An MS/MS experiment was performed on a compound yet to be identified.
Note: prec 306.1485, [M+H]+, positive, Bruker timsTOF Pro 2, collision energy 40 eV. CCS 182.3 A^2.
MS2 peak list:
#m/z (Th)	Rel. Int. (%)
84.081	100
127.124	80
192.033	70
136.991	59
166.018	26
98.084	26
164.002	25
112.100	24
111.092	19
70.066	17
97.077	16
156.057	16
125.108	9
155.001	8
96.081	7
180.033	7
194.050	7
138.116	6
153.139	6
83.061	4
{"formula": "C15H20ClN5", "smiles": "n1cc(C#N)cc(Cl)c1N1CC(N2CCN(CC)CC2)C1"}
